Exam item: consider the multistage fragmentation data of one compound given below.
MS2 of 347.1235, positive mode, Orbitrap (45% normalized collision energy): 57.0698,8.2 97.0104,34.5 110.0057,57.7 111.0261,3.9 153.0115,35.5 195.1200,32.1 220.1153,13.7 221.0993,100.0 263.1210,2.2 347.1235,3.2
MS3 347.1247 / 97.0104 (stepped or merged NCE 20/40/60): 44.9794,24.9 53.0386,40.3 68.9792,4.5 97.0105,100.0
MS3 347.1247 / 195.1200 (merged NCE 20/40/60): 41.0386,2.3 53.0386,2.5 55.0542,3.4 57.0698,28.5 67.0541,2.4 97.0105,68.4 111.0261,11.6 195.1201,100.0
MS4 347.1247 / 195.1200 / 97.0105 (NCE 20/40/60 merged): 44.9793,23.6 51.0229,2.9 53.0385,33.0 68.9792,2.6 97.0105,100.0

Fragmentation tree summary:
C18H23N2OS2+, minus C13H18N2OS gives C5H5S+
C18H23N2OS2+, minus C6H4N2OS gives C12H19S+, minus C7H14 gives C5H5S+
adduct: [M+H]+
formula: C18H22N2OS2
smiles: c1ccc(C=NNC(=O)c2csc3c2CCC(C(C)(C)C)C3)s1
